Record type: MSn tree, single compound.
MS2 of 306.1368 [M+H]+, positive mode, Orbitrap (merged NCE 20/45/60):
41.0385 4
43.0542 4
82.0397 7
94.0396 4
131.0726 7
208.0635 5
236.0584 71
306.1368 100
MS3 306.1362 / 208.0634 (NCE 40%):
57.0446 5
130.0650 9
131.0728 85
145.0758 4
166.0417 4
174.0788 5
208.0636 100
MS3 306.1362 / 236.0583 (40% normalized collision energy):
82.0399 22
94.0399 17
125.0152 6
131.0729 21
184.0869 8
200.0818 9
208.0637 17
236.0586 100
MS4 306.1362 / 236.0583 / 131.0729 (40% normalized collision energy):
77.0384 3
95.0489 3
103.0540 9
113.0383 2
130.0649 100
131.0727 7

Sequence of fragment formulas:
C16H21ClN3O+, minus C6H10O gives C10H11ClN3+
C16H21ClN3O+, minus C5H10 gives C11H11ClN3O+
{"formula": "C16H20ClN3O", "smiles": "Cc1c(Cl)cccc1-n1ccnc(NCCC(C)C)c1=O"}
